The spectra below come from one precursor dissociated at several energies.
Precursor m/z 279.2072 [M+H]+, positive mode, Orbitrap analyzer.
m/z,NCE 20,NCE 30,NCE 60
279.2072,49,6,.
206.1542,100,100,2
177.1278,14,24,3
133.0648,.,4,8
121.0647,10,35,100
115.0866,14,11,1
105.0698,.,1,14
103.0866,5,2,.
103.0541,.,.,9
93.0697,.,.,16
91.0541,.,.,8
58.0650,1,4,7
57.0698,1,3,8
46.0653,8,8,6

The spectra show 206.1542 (C13H20NO+) as the strongest signal at low energy, with 121.0647 (C8H9O+) taking its place at high energy.
1. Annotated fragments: 206.1542 C13H20NO+; 177.1278 C12H17O+; 121.0647 C8H9O+; 115.0866 C5H11N2O+; 105.0698 C8H9+; 93.0697 C7H9+
2. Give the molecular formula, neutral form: C16H26N2O2
3. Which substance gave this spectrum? Evenamide
4. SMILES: CCCCOc1cccc(CCNCC(=O)N(C)C)c1
